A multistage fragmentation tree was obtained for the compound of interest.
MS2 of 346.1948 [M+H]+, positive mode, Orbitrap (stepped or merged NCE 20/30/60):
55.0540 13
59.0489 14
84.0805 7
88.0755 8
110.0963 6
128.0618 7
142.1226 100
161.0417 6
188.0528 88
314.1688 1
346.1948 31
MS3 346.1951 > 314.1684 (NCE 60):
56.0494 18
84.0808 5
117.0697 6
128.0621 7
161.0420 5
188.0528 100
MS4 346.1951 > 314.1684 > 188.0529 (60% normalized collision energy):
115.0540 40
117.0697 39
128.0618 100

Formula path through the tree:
C19H28N3OS+ -(CH4O)-> C18H24N3S+ -(C7H14N2)-> C11H10NS+
Formula	C19H27N3OS
Smiles	COCCN1CCC(NCc2ccc(-c3scnc3C)cc2)CC1
Name	1-(2-methoxyethyl)-N-{[4-(4-methyl-1,3-thiazol-5-yl)phenyl]methyl}piperidin-4-amine
